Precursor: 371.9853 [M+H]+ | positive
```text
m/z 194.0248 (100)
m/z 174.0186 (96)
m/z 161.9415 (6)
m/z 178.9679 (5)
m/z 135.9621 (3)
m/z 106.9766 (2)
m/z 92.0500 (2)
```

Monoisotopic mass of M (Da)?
370.9777
Deduce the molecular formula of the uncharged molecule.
C11H9ClF3N3O2S2
Key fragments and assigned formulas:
194.0248 C7H7F3NS+; 178.9679 C4H4ClN2O2S+; 174.0186 C7H6F2NS+; 161.9415 C4HClNO2S+; 135.9621 C3H3ClNOS+
Molecule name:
4-chloro-3-hydroxy-N-{2-[4-(trifluoromethyl)-1,3-thiazol-2-yl]propan-2-yl}-1,2-thiazole-5-carboxamide
Proposed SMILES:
CC(C)(NC(=O)c1snc(O)c1Cl)c1nc(C(F)(F)F)cs1
MS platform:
Bruker timsTOF Pro 2
Collision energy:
40 eV
Collision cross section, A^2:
173.8
